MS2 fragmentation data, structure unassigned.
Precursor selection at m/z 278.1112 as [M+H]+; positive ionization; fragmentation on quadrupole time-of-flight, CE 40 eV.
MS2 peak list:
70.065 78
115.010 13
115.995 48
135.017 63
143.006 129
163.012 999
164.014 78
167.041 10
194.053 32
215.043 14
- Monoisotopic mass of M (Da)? 277.1038
- Precursor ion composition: C11H15F3N3O2+
- Assigned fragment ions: 194.053 C9H6F2N3+, 163.012 C5H2F3N2O+, 143.006 C5HF2N2O+, 135.017 C4H2F3N2+, 70.065 C4H8N+
- Which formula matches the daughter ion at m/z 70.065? C4H8N+
- Product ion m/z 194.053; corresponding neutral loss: C2H9FO2
- Formula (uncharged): C11H14F3N3O2
- Double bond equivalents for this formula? 5
- What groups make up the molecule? amide, imidazole, trifluoromethyl
- Annotation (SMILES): CCOC1CC(NC(=O)c2nc[nH]c2C(F)(F)F)C1
